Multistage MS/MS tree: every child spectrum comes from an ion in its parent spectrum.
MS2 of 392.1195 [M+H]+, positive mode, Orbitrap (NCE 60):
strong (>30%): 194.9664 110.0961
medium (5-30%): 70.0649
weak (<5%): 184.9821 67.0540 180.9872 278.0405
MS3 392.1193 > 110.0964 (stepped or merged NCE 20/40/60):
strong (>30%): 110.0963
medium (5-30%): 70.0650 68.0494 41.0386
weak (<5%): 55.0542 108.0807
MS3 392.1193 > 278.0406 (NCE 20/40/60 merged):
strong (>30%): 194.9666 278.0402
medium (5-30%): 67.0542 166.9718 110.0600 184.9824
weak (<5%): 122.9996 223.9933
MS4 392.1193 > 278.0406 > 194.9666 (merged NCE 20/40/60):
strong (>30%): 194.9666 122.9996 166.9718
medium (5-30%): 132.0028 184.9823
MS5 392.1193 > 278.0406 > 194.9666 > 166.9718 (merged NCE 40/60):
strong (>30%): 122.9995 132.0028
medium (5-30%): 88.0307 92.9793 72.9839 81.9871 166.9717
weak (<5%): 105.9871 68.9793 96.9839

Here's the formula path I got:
C19H23ClN3O2S+ -(C12H11ClN2O2S)-> C7H12N+
C19H23ClN3O2S+ -(C5H10N2O)-> C14H13ClNOS+ -(C5H9N)-> C9H4ClOS+ -(CO)-> C8H4ClS+
1. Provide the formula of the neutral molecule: C19H22ClN3O2S
2. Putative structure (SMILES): NC(=O)C1CCCN1C1CCN(C(=O)c2cc3c(Cl)cccc3s2)CC1
